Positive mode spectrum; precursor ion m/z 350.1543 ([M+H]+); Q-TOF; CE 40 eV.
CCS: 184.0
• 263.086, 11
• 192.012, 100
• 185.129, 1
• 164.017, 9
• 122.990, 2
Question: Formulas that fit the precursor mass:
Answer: C15H28NO4PS (-1.8 ppm), C17H23N3O3S (+2.9 ppm), C11H25F2N3O5S (-3.7 ppm), C13H27F3NO2PS (+5.2 ppm), C12H24ClN7OS (+5.3 ppm); 60 CHNOPSFCl formulas within 10 ppm
Question: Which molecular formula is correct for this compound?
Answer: C17H23N3O3S
Question: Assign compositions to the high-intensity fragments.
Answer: 263.086 C13H15N2O2S+; 192.012 C9H6NO2S+; 164.017 C8H6NOS+
Question: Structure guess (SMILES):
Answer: Cc1sc(-c2ccco2)nc1C(=O)NCC(C)CN1CCOCC1
